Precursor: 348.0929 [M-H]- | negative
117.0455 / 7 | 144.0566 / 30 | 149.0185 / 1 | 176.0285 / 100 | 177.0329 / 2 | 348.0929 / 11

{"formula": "C18H15N5OS", "smiles": "N#Cc1ccccc1NC(=O)CCSc1nncn1-c1ccccc1", "name": "N-(2-cyanophenyl)-3-[(4-phenyl-4H-1,2,4-triazol-3-yl)sulfanyl]propanamide", "instrument": "Bruker timsTOF Pro 2", "collision_energy": "20/40/60 eV combined", "ccs": "181.2"}
